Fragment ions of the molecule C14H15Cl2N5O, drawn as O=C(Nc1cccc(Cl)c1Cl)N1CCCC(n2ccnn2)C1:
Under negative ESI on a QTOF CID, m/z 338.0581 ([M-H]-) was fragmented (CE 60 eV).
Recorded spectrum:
68.0254 | 100 C2H2N3-
185.9514 | 10 C7H2Cl2NO-
149.9753 | 7 C7HClNO-
113.9988 | 7
159.9710 | 3 C6H4Cl2N-
86.0034 | 3 C6N-
208.0200 | 2
